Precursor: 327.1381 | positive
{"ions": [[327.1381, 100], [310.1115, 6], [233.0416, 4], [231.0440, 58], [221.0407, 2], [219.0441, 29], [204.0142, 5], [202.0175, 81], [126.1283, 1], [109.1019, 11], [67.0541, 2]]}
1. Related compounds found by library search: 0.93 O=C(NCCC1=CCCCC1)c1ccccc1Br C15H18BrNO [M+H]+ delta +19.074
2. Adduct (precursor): [M+H]+
3. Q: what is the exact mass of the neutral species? 326.1300
4. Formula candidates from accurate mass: C12H23FN2O5S (-1.1 ppm), C10H17F3N6O3 (-1.8 ppm), C15H22N2O4S (+2.4 ppm), C15H23ClN4S (-7.3 ppm); 54 CHNOPSFCl formulas within 10 ppm
5. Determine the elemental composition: C15H22N2O4S
6. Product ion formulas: 310.1115 C15H20NO4S+; 231.0440 C8H11N2O4S+; 202.0175 C7H8NO4S+; 109.1019 C8H13+
7. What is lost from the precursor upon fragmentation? H3N (ammonia) to 310.1115
8. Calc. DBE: 6
9. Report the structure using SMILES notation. c1(C)oc(C)c(C(=O)NCCC2=CCCCC2)c1S(N)(=O)=O
10. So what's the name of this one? N-[2-(cyclohex-1-en-1-yl)ethyl]-2,5-dimethyl-4-sulfamoylfuran-3-carboxamide
11. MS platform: Bruker timsTOF Pro 2
12. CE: 20 eV
13. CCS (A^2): 172.6
